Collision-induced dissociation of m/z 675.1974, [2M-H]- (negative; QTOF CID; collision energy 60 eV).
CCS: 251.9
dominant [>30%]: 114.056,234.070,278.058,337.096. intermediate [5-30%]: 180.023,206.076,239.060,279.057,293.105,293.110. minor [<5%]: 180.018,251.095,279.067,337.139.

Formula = C16H19ClN2O4
Smiles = CC(=O)NC(CC(=O)N1CCC(C(=O)O)C1)c1ccc(Cl)cc1
